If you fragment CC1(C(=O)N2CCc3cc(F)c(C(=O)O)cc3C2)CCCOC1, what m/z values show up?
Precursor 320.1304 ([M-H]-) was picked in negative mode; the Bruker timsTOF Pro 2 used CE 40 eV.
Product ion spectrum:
101.0399 (10); 103.0554 (5); 121.0454 (18); 129.0576 (3); 130.0658 (5); 157.0530 (6); 198.0921 (3); 256.1343 (100); 276.1413 (57)
Ion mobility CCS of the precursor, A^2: 185.5
